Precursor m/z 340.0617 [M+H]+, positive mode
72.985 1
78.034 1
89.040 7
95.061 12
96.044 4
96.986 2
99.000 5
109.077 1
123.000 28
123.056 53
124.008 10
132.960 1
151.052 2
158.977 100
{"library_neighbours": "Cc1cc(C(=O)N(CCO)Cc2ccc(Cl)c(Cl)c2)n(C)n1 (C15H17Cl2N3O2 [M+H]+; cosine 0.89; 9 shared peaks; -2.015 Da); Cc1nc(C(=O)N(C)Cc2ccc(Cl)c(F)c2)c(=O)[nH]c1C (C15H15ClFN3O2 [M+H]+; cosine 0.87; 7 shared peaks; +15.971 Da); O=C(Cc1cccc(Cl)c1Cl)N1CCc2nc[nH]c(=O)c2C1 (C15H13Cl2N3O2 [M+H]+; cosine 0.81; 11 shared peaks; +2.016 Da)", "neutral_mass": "339.0541", "candidate_formulas": "C15H15Cl2N3O2 (+0.9 ppm), C12H16Cl2FN3O3 (-2.5 ppm), C10H15Cl2F4N3O (+4.7 ppm), C16H15F2NOS2 (-5.6 ppm), C14H11F6NS (+8.2 ppm); 104 CHNOPSFCl formulas within 10 ppm", "formula": "C15H15Cl2N3O2", "smiles": "Cc1nc(C(=O)N(C)Cc2cc(Cl)cc(Cl)c2)c(=O)[nH]c1C", "instrument": "Bruker timsTOF Pro 2", "collision_energy": "60 eV", "ccs": "176.6"}
